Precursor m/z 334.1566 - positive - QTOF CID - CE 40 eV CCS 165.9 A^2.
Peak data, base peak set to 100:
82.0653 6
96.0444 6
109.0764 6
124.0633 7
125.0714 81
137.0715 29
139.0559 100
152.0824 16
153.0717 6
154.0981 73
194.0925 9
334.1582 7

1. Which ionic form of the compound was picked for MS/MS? [M+H]+
2. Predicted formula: C17H20FN3O3
3. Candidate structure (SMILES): COc1ccc(CCC(=O)N2CCc3c(O)nn(C)c3C2)cc1F
